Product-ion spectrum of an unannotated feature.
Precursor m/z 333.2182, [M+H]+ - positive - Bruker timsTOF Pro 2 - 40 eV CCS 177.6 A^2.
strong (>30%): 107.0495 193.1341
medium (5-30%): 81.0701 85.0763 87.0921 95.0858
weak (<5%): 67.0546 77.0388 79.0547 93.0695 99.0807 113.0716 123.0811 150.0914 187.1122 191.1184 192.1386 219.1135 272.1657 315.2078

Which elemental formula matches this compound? C19H28N2O3
Please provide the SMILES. O=C(CC1(O)CCCCC1)N1CCN(Cc2cccc(O)c2)CC1
